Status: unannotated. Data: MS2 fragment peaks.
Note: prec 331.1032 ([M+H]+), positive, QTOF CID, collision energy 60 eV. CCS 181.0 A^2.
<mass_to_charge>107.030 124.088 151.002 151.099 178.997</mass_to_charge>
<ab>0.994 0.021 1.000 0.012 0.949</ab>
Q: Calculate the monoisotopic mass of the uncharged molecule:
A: 330.0951
Q: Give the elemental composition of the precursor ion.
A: C16H16FN4OS+
Q: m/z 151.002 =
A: C8H4FS+
Q: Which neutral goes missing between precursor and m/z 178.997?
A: C7H12N4
Q: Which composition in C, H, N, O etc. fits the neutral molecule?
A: C16H15FN4OS
Q: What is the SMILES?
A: CCc1nnc2n1CCN(C(=O)c1cc3cc(F)ccc3s1)C2
